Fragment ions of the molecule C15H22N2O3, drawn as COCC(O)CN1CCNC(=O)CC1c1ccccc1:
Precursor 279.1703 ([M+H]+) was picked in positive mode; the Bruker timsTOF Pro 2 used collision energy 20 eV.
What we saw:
masses <- c(99.056, 125.071, 131.050, 143.082, 174.092, 262.145, 279.171)
heights <- c(16, 4, 6, 12, 100, 16, 27)
Ion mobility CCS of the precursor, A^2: 163.1
